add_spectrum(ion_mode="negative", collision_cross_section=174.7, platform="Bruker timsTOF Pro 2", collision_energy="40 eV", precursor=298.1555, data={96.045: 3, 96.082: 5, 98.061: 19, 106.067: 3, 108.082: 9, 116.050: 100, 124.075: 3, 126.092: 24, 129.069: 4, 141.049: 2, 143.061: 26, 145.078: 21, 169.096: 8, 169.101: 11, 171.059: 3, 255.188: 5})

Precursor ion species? [M-H]-. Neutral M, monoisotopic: 299.1634. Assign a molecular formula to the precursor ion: C17H20N3O2-. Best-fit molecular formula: C17H21N3O2. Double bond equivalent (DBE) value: 9. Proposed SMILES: O=C(NCc1cc2ccccc2[nH]1)N1CCOC2(CCC2)C1.
